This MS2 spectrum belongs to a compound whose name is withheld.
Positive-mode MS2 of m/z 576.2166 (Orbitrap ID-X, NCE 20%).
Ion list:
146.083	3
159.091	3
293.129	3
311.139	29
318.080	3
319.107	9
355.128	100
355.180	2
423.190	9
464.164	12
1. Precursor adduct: [M+H]+
2. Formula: C31H33N3O6S
3. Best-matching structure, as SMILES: COc1cc(C(=O)NS(=O)(=O)c2ccccc2C)ccc1Cc1cn(C)c2ccc(NC(=O)OC3CCCC3)cc12
4. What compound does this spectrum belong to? zafirlukast
